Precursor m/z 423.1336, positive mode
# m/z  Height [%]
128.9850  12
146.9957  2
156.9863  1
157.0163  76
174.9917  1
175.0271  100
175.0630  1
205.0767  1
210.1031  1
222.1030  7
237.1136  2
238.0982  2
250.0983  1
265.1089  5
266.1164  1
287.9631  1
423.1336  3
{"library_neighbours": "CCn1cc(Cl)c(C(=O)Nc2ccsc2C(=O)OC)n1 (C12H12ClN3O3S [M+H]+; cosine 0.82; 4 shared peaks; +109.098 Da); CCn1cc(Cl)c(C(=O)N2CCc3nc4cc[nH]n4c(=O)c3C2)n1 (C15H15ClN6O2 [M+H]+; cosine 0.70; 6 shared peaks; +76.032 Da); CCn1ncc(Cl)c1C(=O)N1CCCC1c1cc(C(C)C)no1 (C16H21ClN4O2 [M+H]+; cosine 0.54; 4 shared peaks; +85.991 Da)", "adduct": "[M+H]+", "candidate_formulas": "C18H28ClO7P (+0.5 ppm), C21H19ClN6O2 (+1.2 ppm), C15H21ClF2N6O4 (-4.2 ppm), C20H23ClN2O6 (+4.4 ppm); 114 CHNOPSFCl formulas within 5 ppm", "formula": "C21H19ClN6O2", "groups": "amide, benzene ring, pyrazole, pyrimidine, aryl chloride", "smiles": "CCn1cc(Cl)c(C(=O)N2CCc3c(nc4cc(-c5ccccc5)[nH]n4c3=O)C2)n1", "instrument": "Orbitrap ID-X", "collision_energy": "45% (normalized)"}
